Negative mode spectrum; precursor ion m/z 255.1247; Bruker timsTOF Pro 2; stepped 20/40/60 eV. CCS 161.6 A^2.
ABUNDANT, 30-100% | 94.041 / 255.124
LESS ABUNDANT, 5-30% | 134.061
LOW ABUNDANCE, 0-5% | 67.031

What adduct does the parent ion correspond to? [M-H]-
Which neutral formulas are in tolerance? C10H21FO6 (-0.9 ppm), C14H16N4O (-1.7 ppm), C6H18ClFN8 (-2.8 ppm), C13H20O5 (+3.5 ppm), C14H21FOS (+8.8 ppm); 14 CHNOPSFCl formulas within 10 ppm
Predicted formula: C14H16N4O
Assign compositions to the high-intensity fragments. 134.061 C8H8NO-; 94.041 C4H4N3-
Translate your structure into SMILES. Cc1ccccc1C(=O)NCCNc1cnccn1
Compound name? 2-methyl-N-{2-[(pyrazin-2-yl)amino]ethyl}benzamide
